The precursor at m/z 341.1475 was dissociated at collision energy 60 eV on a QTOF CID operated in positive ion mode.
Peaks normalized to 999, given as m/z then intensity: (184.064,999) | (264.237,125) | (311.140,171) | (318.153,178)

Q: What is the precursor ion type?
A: [M+Na]+
Q: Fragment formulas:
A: 184.064 C11H8N2O+
Q: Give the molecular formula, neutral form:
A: C17H22N2O4
Q: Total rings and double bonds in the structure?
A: 8
Q: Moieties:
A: ester, amide, alcohol, methoxy, benzene ring, indole
Q: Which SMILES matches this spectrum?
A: c1ccc2c(CC(NC(=O)CC(O)CC)C(=O)OC)c[nH]c2c1
